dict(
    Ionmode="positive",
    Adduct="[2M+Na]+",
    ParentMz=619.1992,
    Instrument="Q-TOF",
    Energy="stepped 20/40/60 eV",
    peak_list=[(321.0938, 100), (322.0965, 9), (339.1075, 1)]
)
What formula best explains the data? C13H13F3N4O
